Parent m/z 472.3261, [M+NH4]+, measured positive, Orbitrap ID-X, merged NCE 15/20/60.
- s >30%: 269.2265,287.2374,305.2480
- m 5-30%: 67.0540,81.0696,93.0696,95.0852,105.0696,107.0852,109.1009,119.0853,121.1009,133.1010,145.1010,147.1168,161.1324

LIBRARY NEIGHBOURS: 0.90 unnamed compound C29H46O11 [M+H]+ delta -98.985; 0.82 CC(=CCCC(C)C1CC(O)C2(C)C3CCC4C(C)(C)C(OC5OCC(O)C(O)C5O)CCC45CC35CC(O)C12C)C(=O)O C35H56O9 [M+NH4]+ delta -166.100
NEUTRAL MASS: 454.2931
FORMULA: C25H42O7
FRAGMENTS: 305.2480 C20H33O2+; 287.2374 C20H31O+; 269.2265 C20H29+; 119.0853 C9H11+; 81.0696 C6H9+
SMILES: C=C1C(OC2OCC(O)C(O)C2O)CC2C(C)(C)C(O)CCC2(C)C1CCC(C)=CCO
